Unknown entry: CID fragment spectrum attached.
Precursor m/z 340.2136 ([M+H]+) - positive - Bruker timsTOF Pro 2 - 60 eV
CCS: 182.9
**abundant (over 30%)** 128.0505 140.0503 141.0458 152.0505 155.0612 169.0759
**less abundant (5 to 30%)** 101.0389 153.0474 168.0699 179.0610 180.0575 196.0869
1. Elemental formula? C19H25N5O
2. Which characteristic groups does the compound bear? secondary amine; tertiary amine; nitrile; benzene ring; morpholine; pyrazole
3. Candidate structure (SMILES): c1cc(-c2nn(C)cc2CNC(C)C2CN(C)CCO2)ccc1C#N
4. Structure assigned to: 4-[1-methyl-4-({[1-(4-methylmorpholin-2-yl)ethyl]amino}methyl)-1H-pyrazol-3-yl]benzonitrile
